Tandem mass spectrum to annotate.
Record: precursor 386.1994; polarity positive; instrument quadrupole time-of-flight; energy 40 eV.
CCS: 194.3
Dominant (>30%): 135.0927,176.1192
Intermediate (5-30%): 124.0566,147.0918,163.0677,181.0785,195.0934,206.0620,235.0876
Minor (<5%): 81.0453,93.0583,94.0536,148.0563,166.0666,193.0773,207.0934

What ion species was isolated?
[M+H]+
Empirical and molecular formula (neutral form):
C20H24FN5O2
Give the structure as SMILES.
c1(F)ccc(N(CCC(N)=O)C(=O)CN2CCc3c(ncn3C3CC3)C2)cc1
